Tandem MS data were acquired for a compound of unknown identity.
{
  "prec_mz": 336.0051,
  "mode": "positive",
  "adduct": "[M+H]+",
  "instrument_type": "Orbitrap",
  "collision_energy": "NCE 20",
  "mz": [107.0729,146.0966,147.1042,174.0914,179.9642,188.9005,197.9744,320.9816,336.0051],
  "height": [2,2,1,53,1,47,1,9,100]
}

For [M+H]+ the neutral molecule weighs 336.0051 - 1.0073 = 334.9978.
Elemental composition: C15H14BrNOS, -0.4 ppm, RDBE 9.
Going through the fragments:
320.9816 C14H12BrNOS+, loss of a methyl radical (CH3)
188.9005 C5H2BrOS+, loss of C10H13N
174.0914 C11H12NO+, loss of C4H3BrS
Output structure CN(C)c1ccc(C=CC(=O)c2ccc(Br)s2)cc1, formula C15H14BrNOS.
